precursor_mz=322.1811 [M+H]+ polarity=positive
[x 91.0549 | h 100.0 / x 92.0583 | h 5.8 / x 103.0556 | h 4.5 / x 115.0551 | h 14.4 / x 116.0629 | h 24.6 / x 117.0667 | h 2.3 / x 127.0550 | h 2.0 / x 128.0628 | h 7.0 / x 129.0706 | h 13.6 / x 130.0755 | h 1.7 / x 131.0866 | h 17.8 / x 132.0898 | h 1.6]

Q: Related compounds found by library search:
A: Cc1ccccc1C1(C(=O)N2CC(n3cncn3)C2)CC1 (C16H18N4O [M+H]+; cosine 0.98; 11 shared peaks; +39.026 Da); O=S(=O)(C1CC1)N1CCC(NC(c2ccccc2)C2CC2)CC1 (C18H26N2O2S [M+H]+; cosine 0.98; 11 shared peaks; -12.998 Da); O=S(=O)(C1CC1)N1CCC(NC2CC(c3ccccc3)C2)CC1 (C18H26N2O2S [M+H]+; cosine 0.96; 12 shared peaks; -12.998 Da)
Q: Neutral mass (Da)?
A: 321.1729
Q: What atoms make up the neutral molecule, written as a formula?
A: C21H23NO2
Q: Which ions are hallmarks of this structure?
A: 91.0549 = benzyl/tropylium
Q: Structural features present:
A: amide, alcohol, benzene ring
Q: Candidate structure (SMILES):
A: C1(c2ccccc2)CC(NC(=O)C2(O)CCc3ccccc3C2)C1
Q: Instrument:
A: Bruker timsTOF Pro 2
Q: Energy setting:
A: 60 eV
Q: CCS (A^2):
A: 181.1
